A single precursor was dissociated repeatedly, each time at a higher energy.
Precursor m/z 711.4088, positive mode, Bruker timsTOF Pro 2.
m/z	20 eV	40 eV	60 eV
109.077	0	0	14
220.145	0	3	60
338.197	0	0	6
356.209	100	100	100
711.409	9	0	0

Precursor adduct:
[2M+H]+
Top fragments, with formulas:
356.209 C19H26N5O2+, 220.145 C12H18N3O+, 109.077 C6H9N2+
Deduce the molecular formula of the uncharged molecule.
C19H25N5O2
Resolved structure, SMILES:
Cc1n[nH]c(C)c1CC(=O)N1CC2CCCC2(c2nnc(C3CC3)o2)C1
